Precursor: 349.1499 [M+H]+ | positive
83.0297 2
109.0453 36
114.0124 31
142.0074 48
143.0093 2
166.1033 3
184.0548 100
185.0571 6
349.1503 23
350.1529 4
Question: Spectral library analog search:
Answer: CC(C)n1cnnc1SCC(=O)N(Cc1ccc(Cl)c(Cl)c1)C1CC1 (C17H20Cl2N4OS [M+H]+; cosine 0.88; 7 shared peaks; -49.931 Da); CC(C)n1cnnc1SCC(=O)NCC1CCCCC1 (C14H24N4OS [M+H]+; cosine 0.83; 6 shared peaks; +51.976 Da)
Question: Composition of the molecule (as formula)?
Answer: C17H21FN4OS
Question: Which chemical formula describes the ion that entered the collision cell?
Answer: C17H22FN4OS+
Question: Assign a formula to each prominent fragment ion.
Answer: 184.0548 C7H10N3OS+, 142.0074 C4H4N3OS+, 109.0453 C7H6F+
Question: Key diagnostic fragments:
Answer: 109.0453 = fluorobenzyl
Question: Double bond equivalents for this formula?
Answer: 9
Question: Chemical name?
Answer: N-cyclopropyl-N-[(2-fluorophenyl)methyl]-2-{[4-(propan-2-yl)-4H-1,2,4-triazol-3-yl]sulfanyl}acetamide
Question: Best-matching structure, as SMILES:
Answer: CC(C)n1cnnc1SCC(=O)N(Cc1ccccc1F)C1CC1
Question: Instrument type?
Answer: Bruker timsTOF Pro 2
Question: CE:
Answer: stepped 20/40/60 eV
Question: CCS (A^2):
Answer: 178.5
